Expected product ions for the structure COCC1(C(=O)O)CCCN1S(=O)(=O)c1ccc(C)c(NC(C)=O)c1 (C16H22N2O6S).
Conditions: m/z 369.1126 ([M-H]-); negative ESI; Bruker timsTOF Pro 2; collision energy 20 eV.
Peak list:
big peaks (> 30 %): 369.1136 [C16H21N2O6S-], 293.0971 [C14H17N2O3S-], 212.0389 [C9H10NO3S-] | mid-size peaks (5–30 %): 251.0863 [C12H15N2O2S-], 148.0772 [C9H10NO-], 147.0692 [C9H9NO-] | small peaks (≤ 5 %): 211.0299
